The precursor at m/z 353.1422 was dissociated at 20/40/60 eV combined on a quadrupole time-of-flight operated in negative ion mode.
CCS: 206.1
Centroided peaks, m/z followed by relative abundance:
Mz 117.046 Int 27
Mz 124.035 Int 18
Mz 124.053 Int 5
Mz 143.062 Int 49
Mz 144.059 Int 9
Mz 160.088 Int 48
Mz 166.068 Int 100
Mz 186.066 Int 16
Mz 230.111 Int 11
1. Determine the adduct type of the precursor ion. [M-H]-
2. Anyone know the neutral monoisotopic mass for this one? 354.1492
3. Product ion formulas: 186.066 C10H8N3O-, 166.068 C9H9FNO-, 160.088 C9H10N3-, 143.062 C9H7N2-
4. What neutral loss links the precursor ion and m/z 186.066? C9H10FNO
5. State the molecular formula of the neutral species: C19H19FN4O2
6. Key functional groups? urea; benzene ring; imidazole; aryl fluoride
7. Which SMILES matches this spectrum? CC(NC(=O)N1CCOc2cccc(F)c2C1)c1nc2ccccc2[nH]1
8. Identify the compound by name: N-[(1S)-1-(1H-1,3-benzodiazol-2-yl)ethyl]-6-fluoro-2,3,4,5-tetrahydro-1,4-benzoxazepine-4-carboxamide
